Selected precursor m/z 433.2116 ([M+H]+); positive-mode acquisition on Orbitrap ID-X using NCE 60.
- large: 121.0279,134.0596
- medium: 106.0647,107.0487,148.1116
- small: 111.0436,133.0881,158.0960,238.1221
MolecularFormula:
C26H28N2O4
Which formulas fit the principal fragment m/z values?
148.1116 C10H14N+, 134.0596 C8H8NO+, 133.0881 C9H11N+, 121.0279 C7H5O2+, 107.0487 C7H7O+, 106.0647 C7H8N+
What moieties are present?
amide, benzene ring
Structure, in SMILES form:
CCOc1ccccc1NC(=O)c1ccc(OCC(=O)Nc2ccccc2C(C)C)cc1
